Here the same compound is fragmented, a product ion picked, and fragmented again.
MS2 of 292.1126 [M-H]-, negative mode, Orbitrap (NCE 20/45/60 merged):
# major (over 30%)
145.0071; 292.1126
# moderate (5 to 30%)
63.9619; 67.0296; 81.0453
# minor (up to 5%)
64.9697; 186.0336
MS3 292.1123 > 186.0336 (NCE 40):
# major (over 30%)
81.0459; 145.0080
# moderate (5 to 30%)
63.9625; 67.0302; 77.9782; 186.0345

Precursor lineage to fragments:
C14H18N3O2S- -(C8H10)-> C6H8N3O2S-
- Elemental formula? C14H19N3O2S
- Assigned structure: Cc1cc(C)cc(C(C)NS(=O)(=O)c2cn(C)cn2)c1
